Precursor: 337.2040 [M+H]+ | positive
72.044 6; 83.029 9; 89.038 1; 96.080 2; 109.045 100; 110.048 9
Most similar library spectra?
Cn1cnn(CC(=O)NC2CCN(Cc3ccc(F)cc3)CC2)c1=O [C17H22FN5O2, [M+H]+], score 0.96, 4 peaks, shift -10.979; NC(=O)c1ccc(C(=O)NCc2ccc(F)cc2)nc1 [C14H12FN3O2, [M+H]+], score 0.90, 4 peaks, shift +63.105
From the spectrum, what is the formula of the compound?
C17H25FN4O2
Inferred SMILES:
NC(=O)CCNC(=O)NCC1CCN(Cc2ccccc2F)CC1
What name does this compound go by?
3-{[({1-[(2-fluorophenyl)methyl]piperidin-4-yl}methyl)carbamoyl]amino}propanamide
Instrument:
Bruker timsTOF Pro 2
CE:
60 eV
Collision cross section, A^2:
176.6
